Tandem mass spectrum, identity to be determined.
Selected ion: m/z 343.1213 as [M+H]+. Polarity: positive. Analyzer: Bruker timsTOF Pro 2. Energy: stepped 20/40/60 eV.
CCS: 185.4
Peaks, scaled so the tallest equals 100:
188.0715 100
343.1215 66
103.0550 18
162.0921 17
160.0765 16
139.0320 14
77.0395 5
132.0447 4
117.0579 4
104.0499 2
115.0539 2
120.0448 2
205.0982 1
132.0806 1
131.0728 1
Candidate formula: C19H19ClN2O2. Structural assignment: O=C(NCCc1cccc(Cl)c1)c1ccc(N2CCCC2=O)cc1. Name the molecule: N-[2-(3-chlorophenyl)ethyl]-4-(2-oxopyrrolidin-1-yl)benzamide.
